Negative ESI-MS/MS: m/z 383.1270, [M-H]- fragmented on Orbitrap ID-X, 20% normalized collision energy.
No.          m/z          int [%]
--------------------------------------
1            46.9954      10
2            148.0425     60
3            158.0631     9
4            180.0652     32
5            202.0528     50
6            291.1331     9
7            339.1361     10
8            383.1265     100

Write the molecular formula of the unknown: C17H24N2O6S
Please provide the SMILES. COc1ccc(C(=O)NCCC(=O)NC(CCSC)C(=O)O)cc1OC
